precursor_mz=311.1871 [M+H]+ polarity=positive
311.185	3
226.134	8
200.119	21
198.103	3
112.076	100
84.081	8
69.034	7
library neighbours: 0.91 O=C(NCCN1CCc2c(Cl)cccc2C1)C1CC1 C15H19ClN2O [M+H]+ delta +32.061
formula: C18H22N4O
fragments: 200.119 C12H14N3+, 112.076 C6H10NO+, 84.081 C5H10N+
groups: lactam; benzene ring; pyrimidine
smiles: CN(CCN1CCCC1=O)c1ccnc(Cc2ccccc2)n1
name: 1-{2-[(2-benzylpyrimidin-4-yl)(methyl)amino]ethyl}pyrrolidin-2-one
instrument: Bruker timsTOF Pro 2
collision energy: 40 eV
ccs: 179.5
